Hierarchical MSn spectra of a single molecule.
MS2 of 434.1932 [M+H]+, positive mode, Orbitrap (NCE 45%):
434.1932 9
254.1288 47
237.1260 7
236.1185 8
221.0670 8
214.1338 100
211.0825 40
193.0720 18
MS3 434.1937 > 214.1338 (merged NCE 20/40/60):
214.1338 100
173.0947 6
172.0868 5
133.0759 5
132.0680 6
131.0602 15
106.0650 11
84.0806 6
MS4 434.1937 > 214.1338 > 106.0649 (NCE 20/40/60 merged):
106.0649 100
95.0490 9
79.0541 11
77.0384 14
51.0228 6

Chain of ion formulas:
C22H24N7O3+ -(C9H8N4O3)-> C13H16N3+ -(C6H8N2)-> C7H8N+
Q: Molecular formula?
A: C22H23N7O3
Q: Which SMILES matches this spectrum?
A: Cn1c(=O)c2c(ncn2CC(=O)Nc2ccccc2-c2cn3c(n2)CCCC3)n(C)c1=O
